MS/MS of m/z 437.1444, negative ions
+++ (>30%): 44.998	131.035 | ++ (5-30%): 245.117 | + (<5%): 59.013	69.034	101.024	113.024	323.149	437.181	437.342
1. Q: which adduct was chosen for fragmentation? [M+HCOO]-
2. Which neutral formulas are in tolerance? C15H24F4O7 (+1.0 ppm), C20H24O8 (-2.3 ppm), C16H20F4N4O3 (-2.4 ppm); 72 CHNOPSFCl formulas within 5 ppm
3. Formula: C20H24O8
4. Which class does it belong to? Terpene lactones
5. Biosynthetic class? Terpenoids; Sesquiterpenoids; Elemane sesquiterpenoids
6. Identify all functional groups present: ester; lactone; alcohol; methoxy
7. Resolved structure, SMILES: C(O)C(=C)C(=O)OC1CC2(C=C)COC(=O)C(=C)C2C(O)C1C(=C)C(=O)OC
8. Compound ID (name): Vernodalol
9. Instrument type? Orbitrap ID-X
10. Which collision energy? NCE 20%
